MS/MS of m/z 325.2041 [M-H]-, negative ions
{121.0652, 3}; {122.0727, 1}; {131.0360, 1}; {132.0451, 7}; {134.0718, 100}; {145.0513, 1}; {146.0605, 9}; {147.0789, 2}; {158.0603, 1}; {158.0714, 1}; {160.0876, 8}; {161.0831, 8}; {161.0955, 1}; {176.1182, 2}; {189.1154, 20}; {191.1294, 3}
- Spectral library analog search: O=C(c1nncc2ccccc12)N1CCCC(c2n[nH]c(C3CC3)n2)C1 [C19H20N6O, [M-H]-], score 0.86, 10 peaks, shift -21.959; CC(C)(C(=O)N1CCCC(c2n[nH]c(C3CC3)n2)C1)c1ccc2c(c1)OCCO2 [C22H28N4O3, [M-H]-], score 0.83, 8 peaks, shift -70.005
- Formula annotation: C19H26N4O
- Ion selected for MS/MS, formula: C19H25N4O-
- Give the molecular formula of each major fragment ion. 189.1154 C10H13N4-; 161.0831 C8H9N4-; 160.0876 C9H10N3-; 146.0605 C9H8NO-; 134.0718 C7H8N3-; 132.0451 C8H6NO-; 121.0652 C8H9O-
- What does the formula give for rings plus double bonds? 9
- Output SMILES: c1cc(CN2CCCC(c3n[nH]c(C4CC4)n3)C2)cc(OC)c1C
- Instrument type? Bruker timsTOF Pro 2
- CE: 60 eV
- CCS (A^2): 184.9
